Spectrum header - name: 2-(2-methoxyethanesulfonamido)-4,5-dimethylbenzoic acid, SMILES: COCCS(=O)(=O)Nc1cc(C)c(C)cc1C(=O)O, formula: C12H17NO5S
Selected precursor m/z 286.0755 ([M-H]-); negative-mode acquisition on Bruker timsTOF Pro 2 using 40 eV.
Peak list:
(118.066, 0.025)|(119.074, 0.066)|(120.082, 1.000)|(164.072, 0.060)|(210.060, 0.077)
